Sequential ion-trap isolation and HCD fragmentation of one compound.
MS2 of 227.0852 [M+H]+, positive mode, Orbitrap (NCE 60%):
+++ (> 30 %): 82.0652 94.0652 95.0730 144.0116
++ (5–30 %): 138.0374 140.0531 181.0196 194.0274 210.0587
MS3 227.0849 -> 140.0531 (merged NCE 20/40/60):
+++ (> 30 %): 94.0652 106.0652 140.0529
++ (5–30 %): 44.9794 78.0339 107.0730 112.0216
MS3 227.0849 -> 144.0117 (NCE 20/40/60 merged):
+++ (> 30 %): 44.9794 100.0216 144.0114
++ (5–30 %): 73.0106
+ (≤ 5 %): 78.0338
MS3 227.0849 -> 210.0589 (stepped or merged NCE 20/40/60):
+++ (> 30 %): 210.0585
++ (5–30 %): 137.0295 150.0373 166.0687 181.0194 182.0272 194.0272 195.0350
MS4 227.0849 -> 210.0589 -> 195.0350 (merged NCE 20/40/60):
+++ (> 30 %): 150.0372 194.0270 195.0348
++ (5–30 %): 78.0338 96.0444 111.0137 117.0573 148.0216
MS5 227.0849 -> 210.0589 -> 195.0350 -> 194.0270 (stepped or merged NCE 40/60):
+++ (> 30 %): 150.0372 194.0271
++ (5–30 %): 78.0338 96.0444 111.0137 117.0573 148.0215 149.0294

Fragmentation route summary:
C10H15N2O2S+ -(C3H5NO2)-> C7H10NS+
C10H15N2O2S+ -(C5H9N)-> C5H6NO2S+
C10H15N2O2S+ -(H3N)-> C10H12NO2S+ -(CH3)-> C9H9NO2S+ -(H)-> C9H8NO2S+
formula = C10H14N2O2S
smiles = Cc1nc(C2CCNCC2)sc1C(=O)O
